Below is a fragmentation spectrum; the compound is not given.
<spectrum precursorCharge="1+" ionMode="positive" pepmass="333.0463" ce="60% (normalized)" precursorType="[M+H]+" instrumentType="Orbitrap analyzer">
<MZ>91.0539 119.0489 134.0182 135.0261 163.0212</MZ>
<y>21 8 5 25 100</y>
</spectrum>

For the [M+H]+ case the neutral comes to 333.0463 - 1.0073 = 332.0390 Da.
Of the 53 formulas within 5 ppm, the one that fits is C16H13ClN2O2S (+1.2 ppm, RDBE 11).
The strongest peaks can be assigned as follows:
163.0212 C9H7OS+, loss of C7H7ClN2O
135.0261 C8H7S+, loss of C8H7ClN2O2
134.0182 C8H6S+, loss of C8H8ClN2O2
For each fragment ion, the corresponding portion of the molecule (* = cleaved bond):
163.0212 *Cc1cc(-c2ccco2)cs1
Match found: C16H13ClN2O2S / O=C(NCc1cc(-c2ccco2)cs1)Nc1ccccc1Cl
